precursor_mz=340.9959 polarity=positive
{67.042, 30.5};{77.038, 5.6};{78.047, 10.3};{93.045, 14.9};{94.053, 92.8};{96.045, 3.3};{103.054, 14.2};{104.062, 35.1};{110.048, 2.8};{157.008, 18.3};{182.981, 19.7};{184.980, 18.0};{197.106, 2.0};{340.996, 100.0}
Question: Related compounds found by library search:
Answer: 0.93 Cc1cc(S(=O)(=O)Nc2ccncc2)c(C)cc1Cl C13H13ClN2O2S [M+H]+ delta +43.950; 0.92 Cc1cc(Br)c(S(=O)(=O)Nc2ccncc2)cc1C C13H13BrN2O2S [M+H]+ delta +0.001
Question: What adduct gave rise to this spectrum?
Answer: [M+H]+
Question: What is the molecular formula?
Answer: C13H13BrN2O2S
Question: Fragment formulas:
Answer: 182.981 C8H8Br+, 104.062 C8H8+, 94.053 C5H6N2+
Question: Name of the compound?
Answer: 4-bromo-2,5-dimethyl-N-(pyridin-4-yl)benzene-1-sulfonamide
Question: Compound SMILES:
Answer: Cc1cc(S(=O)(=O)Nc2ccncc2)c(C)cc1Br
Question: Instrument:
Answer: Bruker timsTOF Pro 2
Question: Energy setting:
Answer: stepped 20/40/60 eV
Question: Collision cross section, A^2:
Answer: 171.7
